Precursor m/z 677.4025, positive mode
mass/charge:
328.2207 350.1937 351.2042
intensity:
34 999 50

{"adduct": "[2M+Na]+", "formula": "C18H25N5O", "instrument": "Bruker timsTOF Pro 2", "collision_energy": "40 eV"}
